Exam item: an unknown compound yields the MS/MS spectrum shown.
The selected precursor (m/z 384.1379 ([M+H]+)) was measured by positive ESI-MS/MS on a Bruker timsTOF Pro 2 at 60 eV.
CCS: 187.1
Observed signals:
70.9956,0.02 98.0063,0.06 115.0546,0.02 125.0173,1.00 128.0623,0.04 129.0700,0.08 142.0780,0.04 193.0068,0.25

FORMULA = C20H21N3O3S
SMILES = s1cc(C)n2c(=O)c(C(=O)NCC3(CC)OCCc4ccccc43)cnc12
